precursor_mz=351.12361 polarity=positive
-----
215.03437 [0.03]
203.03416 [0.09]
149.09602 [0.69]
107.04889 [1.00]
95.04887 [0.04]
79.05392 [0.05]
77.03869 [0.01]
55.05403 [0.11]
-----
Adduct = [M+H]+
Neutral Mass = 350.1154
Formula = C21H18O5
Class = Phenylpropanoids and polyketides > Coumarins and derivatives > Furanocoumarins
Groups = benzene ring; furan
Name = 5-(4-Phenoxybutoxy)psoralen
Smiles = c12ccc(=O)oc1cc1occc1c2OCCCCOc1ccccc1
Instrument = Orbitrap ID-X
Collision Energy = NCE 30%
